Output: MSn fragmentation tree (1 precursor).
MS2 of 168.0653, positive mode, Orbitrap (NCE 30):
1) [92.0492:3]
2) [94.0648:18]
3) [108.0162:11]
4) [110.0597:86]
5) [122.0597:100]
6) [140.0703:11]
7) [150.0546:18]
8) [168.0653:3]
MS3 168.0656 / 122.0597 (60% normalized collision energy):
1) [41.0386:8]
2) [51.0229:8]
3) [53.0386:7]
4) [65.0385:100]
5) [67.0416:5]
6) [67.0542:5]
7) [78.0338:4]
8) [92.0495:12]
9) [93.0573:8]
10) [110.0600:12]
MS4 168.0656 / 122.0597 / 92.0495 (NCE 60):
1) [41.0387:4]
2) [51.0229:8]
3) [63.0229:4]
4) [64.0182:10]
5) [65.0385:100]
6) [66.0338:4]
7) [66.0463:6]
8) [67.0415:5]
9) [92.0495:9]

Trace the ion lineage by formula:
C8H10NO3+, minus CH2O2 gives C7H8NO+, minus CH2O gives C6H6N+
Adduct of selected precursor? [M+H]+. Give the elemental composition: C8H9NO3. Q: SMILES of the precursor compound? Cc1cccn(CC(=O)O)c1=O.
